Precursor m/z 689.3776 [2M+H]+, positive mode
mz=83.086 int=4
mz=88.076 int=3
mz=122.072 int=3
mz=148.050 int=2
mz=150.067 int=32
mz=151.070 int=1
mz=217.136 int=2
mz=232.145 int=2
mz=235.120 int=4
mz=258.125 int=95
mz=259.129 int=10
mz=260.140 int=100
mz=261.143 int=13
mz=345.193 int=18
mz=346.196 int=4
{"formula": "C18H24N4O3", "groups": "tertiary amine, pyridine, morpholine", "smiles": "O=c1[nH]cc(CN2CCOCC2)cc1-c1noc(C2CCCCC2)n1", "instrument": "Bruker timsTOF Pro 2", "collision_energy": "60 eV", "ccs": "261.7"}
